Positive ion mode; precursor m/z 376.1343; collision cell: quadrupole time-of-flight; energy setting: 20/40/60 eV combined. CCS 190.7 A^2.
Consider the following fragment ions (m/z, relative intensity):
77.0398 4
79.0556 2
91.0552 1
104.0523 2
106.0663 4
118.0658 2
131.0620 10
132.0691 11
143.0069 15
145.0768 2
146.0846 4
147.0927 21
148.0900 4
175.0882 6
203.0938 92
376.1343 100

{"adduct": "[M+H]+", "neutral_mass": "375.1262", "formula": "C18H19ClFN5O", "groups": "amide, benzene ring, pyrazole, aryl fluoride, aryl chloride", "smiles": "Cc1nn(C)c(C)c1-c1cc(C(=O)N(C)Cc2ccc(F)cc2Cl)[nH]n1"}
